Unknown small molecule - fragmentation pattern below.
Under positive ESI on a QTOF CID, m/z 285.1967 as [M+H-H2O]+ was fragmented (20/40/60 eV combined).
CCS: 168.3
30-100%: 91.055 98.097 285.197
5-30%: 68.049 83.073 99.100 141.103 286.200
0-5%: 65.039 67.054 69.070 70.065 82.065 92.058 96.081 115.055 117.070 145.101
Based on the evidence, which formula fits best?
C18H26N2O2
Substructures:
alcohol; urea; benzene ring
What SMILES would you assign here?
N(C)(CC(O)C1CC1)C(=O)NCC1(c2ccccc2)CCC1
